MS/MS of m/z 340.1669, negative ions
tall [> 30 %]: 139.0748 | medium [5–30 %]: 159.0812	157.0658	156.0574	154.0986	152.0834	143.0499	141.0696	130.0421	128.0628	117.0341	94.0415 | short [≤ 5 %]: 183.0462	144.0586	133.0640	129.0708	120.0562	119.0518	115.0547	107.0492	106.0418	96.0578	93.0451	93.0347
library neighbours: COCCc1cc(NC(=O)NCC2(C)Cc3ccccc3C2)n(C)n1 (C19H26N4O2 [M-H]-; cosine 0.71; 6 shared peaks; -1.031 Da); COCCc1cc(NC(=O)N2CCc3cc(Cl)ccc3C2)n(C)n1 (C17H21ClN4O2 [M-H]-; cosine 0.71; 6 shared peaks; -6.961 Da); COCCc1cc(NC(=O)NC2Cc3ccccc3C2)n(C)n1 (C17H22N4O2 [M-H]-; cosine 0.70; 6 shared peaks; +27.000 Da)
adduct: [M-H]-
formula: C19H23N3O3
fragments: 159.0812 C11H11O-; 157.0658 C11H9O-; 154.0986 C7H12N3O-; 152.0834 C7H10N3O-; 143.0499 C10H7O-; 141.0696 C11H9-; 130.0421 C7H4N3-; 94.0415 C4H4N3-
groups: amide; methoxy; benzene ring; pyrazole
smiles: COCCc1cc(NC(=O)C2CC23CCOc2ccccc23)n(C)n1
instrument: Bruker timsTOF Pro 2
collision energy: 60 eV
ccs: 191.8
